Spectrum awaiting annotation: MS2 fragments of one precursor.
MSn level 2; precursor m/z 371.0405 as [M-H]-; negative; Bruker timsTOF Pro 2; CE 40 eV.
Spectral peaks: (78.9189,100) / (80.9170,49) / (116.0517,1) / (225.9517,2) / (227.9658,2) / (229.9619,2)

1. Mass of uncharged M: 372.0473
2. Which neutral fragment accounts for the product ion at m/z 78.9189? C18H16N2O2
3. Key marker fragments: 78.9189 = bromide
4. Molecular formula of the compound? C18H17BrN2O2
5. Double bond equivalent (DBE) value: 11
6. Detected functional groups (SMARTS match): amide; methoxy; benzene ring; indole; aryl bromide
7. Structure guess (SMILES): COc1ccc(C(=O)NCCc2c[nH]c3ccccc23)cc1Br
